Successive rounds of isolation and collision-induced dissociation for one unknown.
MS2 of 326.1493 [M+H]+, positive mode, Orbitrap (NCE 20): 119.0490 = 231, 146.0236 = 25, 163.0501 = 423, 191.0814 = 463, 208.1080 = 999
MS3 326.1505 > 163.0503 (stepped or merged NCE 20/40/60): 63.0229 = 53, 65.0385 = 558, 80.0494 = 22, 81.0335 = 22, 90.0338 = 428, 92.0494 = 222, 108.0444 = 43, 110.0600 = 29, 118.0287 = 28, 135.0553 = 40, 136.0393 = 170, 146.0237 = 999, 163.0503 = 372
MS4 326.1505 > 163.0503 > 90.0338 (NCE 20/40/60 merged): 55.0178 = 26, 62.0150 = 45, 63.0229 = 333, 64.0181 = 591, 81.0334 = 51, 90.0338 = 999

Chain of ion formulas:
C18H20N3O3+ -(C10H13NO)-> C8H7N2O2+ -(C2H3NO2)-> C6H4N+
Q: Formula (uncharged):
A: C18H19N3O3
Q: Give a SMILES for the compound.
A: CN(C)C(=O)c1cccc(NC(=O)NC2COc3ccccc32)c1
